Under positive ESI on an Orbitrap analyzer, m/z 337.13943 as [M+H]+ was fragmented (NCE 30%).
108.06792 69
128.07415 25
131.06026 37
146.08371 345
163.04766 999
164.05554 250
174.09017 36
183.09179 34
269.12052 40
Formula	C15H15F3N6
Fragments	174.09017 C9H10N4+, 164.05554 C6H7F3N2+, 163.04766 C6H6F3N2+
Groups	aniline nitrogen, benzene ring, pyrazole, trifluoromethyl
Smiles	CNc1cccc(-c2cn(Cc3cc(C(F)(F)F)nn3C)nn2)c1
